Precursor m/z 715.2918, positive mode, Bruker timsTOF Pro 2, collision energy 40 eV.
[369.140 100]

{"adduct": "[2M+Na]+", "formula": "C16H21F3N2O3"}
